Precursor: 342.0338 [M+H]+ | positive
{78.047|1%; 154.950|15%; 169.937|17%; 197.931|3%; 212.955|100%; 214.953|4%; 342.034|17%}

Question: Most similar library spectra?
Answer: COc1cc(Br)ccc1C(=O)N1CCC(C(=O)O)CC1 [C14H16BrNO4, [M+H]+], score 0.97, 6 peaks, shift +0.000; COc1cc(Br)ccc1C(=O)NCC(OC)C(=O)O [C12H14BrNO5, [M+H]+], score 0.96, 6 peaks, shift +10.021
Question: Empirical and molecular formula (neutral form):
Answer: C14H16BrNO4
Question: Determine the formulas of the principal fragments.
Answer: 212.955 C8H6BrO2+; 197.931 C7H3BrO2+; 169.937 C6H3BrO+; 154.950 C6H4Br+
Question: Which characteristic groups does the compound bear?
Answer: carboxylic acid; amide; methoxy; benzene ring; pyrrolidine; aryl bromide
Question: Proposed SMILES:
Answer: COc1cc(Br)ccc1C(=O)N1CCC(C)(C(=O)O)C1
Question: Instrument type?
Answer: Bruker timsTOF Pro 2
Question: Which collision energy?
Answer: stepped 20/40/60 eV
Question: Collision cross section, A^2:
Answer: 168.4
